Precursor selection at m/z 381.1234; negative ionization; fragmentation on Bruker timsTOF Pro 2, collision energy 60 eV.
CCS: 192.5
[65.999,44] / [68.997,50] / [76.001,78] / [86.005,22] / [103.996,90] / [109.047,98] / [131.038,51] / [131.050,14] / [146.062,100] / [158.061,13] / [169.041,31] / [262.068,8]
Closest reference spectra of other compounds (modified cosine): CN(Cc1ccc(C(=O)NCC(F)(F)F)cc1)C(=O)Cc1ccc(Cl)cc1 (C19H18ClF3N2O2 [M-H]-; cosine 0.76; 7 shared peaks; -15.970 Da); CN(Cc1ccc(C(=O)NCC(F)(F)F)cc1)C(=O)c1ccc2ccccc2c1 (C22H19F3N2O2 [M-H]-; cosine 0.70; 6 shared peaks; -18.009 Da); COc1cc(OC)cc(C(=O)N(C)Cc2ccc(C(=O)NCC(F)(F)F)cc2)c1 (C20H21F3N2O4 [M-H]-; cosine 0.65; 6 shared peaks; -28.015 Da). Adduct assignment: [M-H]-. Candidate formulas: C18H19N6O2P (-0.1 ppm), C19H18F4N2O2 (+0.6 ppm), C20H14N8O (+4.2 ppm); 131 CHNOPSFCl formulas within 10 ppm. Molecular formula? C19H18F4N2O2. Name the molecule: 4-{[2-(2-fluorophenyl)-N-methylacetamido]methyl}-N-(2,2,2-trifluoroethyl)benzamide. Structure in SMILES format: CN(Cc1ccc(C(=O)NCC(F)(F)F)cc1)C(=O)Cc1ccccc1F.
